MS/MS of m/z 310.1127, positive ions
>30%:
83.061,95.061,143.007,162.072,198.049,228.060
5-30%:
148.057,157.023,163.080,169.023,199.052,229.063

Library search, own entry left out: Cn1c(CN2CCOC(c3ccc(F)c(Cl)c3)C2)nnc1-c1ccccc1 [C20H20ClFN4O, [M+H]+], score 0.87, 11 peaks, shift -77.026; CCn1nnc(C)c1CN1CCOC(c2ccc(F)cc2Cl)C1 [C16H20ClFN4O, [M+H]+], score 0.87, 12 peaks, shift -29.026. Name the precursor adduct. [M+H]+. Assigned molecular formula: C15H17ClFN3O. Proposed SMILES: C1COC(c2ccc(F)cc2Cl)CN1Cc1cncn1C. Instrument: Bruker timsTOF Pro 2. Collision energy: 40 eV. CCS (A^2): 173.1.
